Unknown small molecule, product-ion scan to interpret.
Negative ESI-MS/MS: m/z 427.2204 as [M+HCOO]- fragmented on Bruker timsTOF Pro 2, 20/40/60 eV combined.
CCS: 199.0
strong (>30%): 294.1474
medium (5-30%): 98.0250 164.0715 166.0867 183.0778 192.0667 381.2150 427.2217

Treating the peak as [M+HCOO]- leaves a neutral of 427.2204 - 44.9982 = 382.2222 Da.
Taking C18H30N4O5 from the 50 candidates at 10 ppm (+1.5 ppm error, RDBE 6).
Main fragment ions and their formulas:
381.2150 C18H29N4O5-, loss of formic acid from the adduct (CH2O2)
294.1474 C14H20N3O4-, loss of C5H11NO3
192.0667 C10H10NO3-, loss of C9H21N3O4
183.0778 C8H11N2O3-, loss of C11H20N2O4
166.0867 C9H12NO2-, loss of C10H19N3O5
164.0715 C9H10NO2-, loss of C10H21N3O5
98.0250 C4H4NO2-, loss of C15H27N3O5
Annotated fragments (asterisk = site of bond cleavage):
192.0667 *C(=O)CCC(=O)N1CCCCC1C(*)=O
183.0778 *C(=O)CCC(=O)NCCNC(C)=O
98.0250 *NC(=O)CCC(*)=O
Formula C18H30N4O5 - structure CC(=O)NCCNC(=O)CCC(=O)N1CCCCC1C(=O)N1CCOCC1.
